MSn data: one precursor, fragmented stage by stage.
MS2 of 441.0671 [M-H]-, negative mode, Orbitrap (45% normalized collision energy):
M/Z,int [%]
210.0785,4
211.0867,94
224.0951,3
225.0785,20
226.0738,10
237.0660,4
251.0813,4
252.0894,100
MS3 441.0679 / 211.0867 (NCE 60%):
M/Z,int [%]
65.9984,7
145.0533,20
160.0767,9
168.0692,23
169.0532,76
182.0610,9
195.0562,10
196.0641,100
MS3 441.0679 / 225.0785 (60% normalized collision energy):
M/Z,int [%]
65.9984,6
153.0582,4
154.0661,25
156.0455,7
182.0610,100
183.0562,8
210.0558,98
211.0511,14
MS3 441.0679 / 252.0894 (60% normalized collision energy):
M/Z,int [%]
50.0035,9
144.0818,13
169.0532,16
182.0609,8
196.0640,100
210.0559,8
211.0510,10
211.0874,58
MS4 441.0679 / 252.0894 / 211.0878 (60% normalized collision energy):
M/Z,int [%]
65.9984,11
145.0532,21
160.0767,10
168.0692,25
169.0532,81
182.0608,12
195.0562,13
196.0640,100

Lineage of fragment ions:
C22H18ClN2O4S-, minus C9H7ClO3S gives C13H11N2O-
C22H18ClN2O4S-, minus C7H6ClO2S gives C15H12N2O2-, minus C2HO gives C13H11N2O-
Question: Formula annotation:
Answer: C22H19ClN2O4S
Question: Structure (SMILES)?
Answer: Cc1ccc2c(c1)N(C)C(=O)c1cc(NS(=O)(=O)Cc3ccccc3Cl)ccc1O2
